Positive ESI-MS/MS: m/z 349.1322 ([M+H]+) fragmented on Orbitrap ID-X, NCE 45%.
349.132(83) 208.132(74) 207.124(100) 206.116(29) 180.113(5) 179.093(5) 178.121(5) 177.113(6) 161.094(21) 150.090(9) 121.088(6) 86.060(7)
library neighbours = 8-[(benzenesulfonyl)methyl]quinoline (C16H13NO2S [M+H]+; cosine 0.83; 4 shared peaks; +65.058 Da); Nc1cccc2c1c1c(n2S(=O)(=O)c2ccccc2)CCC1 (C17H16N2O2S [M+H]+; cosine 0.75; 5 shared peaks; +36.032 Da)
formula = C16H20N4O3S
fragments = 208.132 C10H16N4O+, 207.124 C10H15N4O+, 206.116 C10H14N4O+, 161.094 C9H11N3+, 150.090 C7H10N4+
smiles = c1cccc(S(=O)(=O)NCc2nc(C)cc(N3CCOCC3)n2)c1
